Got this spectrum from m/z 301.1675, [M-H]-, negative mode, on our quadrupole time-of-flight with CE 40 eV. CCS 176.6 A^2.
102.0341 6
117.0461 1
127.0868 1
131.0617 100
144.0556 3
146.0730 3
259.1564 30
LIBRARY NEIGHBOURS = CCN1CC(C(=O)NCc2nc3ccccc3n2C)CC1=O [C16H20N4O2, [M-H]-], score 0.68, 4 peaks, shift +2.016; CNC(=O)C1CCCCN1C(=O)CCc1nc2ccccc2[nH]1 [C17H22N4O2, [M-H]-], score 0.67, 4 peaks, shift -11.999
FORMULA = C16H22N4O2
PRECURSOR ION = C16H21N4O2-
FRAGMENTS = 259.1564 C14H19N4O-, 146.0730 C8H8N3-, 131.0617 C8H7N2-, 102.0341 C7H4N-
GROUPS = amide; benzene ring; imidazole
SMILES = c1ccc2nc(CNC(=O)C(NC(C)=O)C(C)C)n(C)c2c1
NAME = 2-acetamido-3-methyl-N-[(1-methyl-1H-1,3-benzodiazol-2-yl)methyl]butanamide
